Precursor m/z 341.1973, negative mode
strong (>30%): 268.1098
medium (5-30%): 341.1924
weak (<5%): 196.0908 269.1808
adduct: [M-H]-
neutral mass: 342.2056
candidate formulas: C11H30N6O4S (-1.0 ppm), C19H26N4O2 (-2.9 ppm), C15H22N10 (+4.9 ppm), C14H32ClFN4S (+7.5 ppm); 33 CHNOPSFCl formulas within 10 ppm
formula: C19H26N4O2
fragments: 268.1098 C15H14N3O2-
neutral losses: C4H11N (diethylamine) to 268.1098
smiles: CCN(CC)C(=O)C(NC(=O)c1cc(C)nn1CC)c1ccccc1
instrument: Bruker timsTOF Pro 2
collision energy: 20 eV
ccs: 187.8
